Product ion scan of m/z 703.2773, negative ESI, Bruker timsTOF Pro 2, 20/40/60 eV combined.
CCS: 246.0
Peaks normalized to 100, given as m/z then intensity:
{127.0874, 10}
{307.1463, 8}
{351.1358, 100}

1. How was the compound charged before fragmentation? [2M-H]-
2. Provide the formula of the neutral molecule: C20H20N2O4
3. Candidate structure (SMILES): NC(=O)C1CCN(C(=O)c2ccccc2-c2ccccc2C(=O)O)CC1
